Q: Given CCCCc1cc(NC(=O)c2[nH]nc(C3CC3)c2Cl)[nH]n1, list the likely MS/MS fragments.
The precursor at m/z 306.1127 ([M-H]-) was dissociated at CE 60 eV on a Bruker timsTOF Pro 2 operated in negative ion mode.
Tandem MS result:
mz,intensity,formula
73.9806,11,
121.0288,100,
134.0356,5,C6H4N3O-
164.0826,32,C8H10N3O-
